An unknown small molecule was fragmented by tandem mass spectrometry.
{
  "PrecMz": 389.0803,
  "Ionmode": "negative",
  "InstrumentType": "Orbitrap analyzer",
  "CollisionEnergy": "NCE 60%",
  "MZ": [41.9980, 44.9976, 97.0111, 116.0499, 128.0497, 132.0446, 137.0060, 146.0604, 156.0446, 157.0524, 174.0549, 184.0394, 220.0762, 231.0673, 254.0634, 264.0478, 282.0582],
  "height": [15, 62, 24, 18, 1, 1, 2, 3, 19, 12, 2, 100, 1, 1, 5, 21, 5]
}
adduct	[M+HCOO]-
neutral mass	344.0831
precursor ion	C18H17N2O6S-
diagnostic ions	41.9980 = cyanate
formula	C17H16N2O4S
rdbe	11
groups	amide, lactam, ketone, alcohol, benzene ring, thiophene
smiles	Cc1ccc(C(=O)CC2(O)C(=O)N(CC(N)=O)c3ccccc32)s1
